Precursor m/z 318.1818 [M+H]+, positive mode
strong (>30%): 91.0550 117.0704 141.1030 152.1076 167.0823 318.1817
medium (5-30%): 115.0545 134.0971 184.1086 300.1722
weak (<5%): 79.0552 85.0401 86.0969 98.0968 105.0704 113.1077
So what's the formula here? C17H23N3O3. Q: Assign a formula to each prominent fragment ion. 300.1722 C17H22N3O2+, 184.1086 C8H14N3O2+, 167.0823 C8H11N2O2+, 152.1076 C9H14NO+, 141.1030 C7H13N2O+, 134.0971 C9H12N+, 117.0704 C9H9+, 91.0550 C7H7+. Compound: 3-(5-tert-butyl-1,2-oxazol-3-yl)-1-(1-hydroxy-3-phenylpropan-2-yl)urea. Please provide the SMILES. CC(C)(C)c1cc(NC(=O)NC(CO)Cc2ccccc2)no1. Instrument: Bruker timsTOF Pro 2. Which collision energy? 20/40/60 eV combined. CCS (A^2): 179.3.
